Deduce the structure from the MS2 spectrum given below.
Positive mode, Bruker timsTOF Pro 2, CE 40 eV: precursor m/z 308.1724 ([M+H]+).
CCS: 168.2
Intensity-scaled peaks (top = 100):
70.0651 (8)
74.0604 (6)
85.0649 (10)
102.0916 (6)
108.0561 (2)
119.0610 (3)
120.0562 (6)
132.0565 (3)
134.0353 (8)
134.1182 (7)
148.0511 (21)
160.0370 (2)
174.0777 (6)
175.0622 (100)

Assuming [M+H]+, subtracting the adduct gives 308.1724 - 1.0073 = 307.1651 Da for the neutral.
10 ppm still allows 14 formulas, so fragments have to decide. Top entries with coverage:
C14H21N5O3 +2.2 ppm, 100%
C12H18FN9 -5.8 ppm, 96%
C14H21F4N3 -6.6 ppm, 83%
Fragment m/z 134.1182 (C6H16NO2+) is derivable from C14H21N5O3 only; C12H18FN9 lacks the atoms for it.
On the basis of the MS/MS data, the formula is C14H21N5O3 (+2.2 ppm; 7 rings and double bonds).
The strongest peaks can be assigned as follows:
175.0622 C8H7N4O+, loss of C6H15NO2
148.0511 C7H6N3O+, loss of C7H16N2O2
134.1182 C6H16NO2+, loss of C8H6N4O
120.0562 C6H6N3+, loss of C8H16N2O3
102.0916 C5H12NO+, loss of C9H10N4O2
85.0649 C5H9O+, loss of C9H13N5O2
70.0651 C4H8N+, loss of C10H14N4O3
Each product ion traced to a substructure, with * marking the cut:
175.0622 *C(=O)c1c[nH]nc1-c1cnn(C)c1
134.1182 *NC(CCOC)COC
The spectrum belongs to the C14H21N5O3 compound COCCC(COC)NC(=O)c1c[nH]nc1-c1cnn(C)c1.
